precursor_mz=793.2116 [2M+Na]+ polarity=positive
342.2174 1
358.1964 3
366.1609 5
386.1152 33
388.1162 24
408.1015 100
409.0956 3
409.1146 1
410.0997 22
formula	C18H24ClNO4S
instrument	Bruker timsTOF Pro 2
collision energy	20 eV
ccs	258.4
